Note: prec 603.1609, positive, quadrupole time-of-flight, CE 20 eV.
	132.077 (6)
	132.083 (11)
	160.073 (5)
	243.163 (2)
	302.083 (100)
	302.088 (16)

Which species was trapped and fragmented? [2M+H]+
Anyone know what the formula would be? C16H15NO3S
Precursor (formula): C32H31N2O6S2+
How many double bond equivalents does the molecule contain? 10
In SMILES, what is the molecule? Cc1ccc(C(=O)N2CCC(C(=O)O)c3ccccc32)s1
